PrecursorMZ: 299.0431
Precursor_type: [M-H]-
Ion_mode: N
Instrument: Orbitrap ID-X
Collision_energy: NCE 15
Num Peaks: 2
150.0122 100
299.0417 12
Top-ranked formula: C14H12N4S2. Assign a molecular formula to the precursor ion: C14H11N4S2-. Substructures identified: aniline nitrogen; benzene ring. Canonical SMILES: Cc1ccc(NC(=S)Nc2ccc3nsnc3c2)cc1.
